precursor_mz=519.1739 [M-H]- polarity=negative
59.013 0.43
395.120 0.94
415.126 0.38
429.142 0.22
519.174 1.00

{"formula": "C26H27F3N2O6", "fragments": "59.013 C2H3O2-", "smiles": "CC(C)(CO)c1cc2cc(NC(=O)C3(c4ccc5c(c4)OC(F)(F)O5)CC3)c(F)cc2n1CC(O)CO", "name": "Tezacaftor", "instrument": "Orbitrap ID-X", "collision_energy": "NCE 20%"}
